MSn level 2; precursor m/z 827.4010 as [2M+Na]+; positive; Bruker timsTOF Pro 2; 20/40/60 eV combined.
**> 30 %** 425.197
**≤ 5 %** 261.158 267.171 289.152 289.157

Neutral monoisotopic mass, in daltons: 402.2067. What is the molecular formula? C21H27FN4O3. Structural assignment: C1CN(C(=O)CCc2nc(-c3ccc(F)cc3)no2)CCC1C(=O)N(CC)CC.
